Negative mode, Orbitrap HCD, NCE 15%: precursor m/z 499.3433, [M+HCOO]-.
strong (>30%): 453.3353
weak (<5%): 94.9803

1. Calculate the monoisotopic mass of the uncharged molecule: 454.3447
2. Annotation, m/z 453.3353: C30H45O3-
3. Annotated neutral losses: CH2O2 (formic acid from the adduct) to 453.3353
4. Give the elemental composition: C30H46O3
5. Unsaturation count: 8
6. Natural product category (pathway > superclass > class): Terpenoids; Triterpenoids; Lupane triterpenoids
7. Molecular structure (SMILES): CC1(C)C(=O)CCC2(C)C1CCC1(C)C2CCC2C3C(C(=C)C)CCC3(C(=O)O)CCC21C
8. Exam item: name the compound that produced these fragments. Betulonic acid
